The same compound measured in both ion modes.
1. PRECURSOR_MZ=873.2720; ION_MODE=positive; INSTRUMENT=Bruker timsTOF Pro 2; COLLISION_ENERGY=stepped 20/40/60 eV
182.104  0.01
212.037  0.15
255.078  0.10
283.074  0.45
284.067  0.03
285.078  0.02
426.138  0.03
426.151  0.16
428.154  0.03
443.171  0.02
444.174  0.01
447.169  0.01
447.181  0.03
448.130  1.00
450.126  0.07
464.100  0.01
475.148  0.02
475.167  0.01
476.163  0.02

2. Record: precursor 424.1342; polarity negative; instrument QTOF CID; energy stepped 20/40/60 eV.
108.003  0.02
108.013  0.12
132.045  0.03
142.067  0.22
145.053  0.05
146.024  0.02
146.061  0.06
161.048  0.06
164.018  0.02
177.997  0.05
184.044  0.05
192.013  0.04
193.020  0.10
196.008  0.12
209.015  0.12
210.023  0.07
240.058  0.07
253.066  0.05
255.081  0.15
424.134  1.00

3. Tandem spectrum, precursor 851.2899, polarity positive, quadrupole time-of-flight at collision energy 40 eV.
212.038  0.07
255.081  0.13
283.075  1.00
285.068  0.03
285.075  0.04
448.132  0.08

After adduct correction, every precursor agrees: 425.1414 from 873.2720 as [2M+Na]+; 425.1415 from 424.1342 as [M-H]-; 425.1413 from 851.2899 as [2M+H]+.
1. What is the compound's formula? C22H23N3O4S
2. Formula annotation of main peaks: from the [2M+H]+ precursor, 283.075 C12H15N2O4S+; 212.038 C9H10NO3S+
3. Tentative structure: CN(CC(=O)Nc1cccc2ccccc12)C(=O)c1cccc(S(=O)(=O)N(C)C)c1
4. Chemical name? 2-{1-[3-(dimethylsulfamoyl)phenyl]-N-methylformamido}-N-(naphthalen-1-yl)acetamide
